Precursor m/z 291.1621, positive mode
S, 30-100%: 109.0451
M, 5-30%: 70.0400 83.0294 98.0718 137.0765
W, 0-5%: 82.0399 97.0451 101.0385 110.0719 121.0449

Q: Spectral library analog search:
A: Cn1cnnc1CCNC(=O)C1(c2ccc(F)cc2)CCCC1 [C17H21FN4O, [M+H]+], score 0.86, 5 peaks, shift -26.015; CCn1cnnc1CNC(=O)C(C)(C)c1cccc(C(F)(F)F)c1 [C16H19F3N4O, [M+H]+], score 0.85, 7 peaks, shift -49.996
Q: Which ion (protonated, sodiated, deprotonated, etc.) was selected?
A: [M+H]+
Q: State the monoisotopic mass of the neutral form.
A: 290.1543
Q: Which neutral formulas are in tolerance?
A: C15H19FN4O (+1.8 ppm), C15H22N4S (-5.8 ppm), C10H19F5N4 (+6.3 ppm), C16H28Cl2 (-6.8 ppm), C8H16F2N10 (+7.2 ppm); 17 CHNOPSFCl formulas within 10 ppm
Q: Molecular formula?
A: C15H19FN4O
Q: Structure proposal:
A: n1cn(CC)c(CNC(=O)C(C)(C)c2ccc(F)cc2)n1
Q: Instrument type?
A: Bruker timsTOF Pro 2
Q: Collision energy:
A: 60 eV
Q: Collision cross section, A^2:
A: 169.2
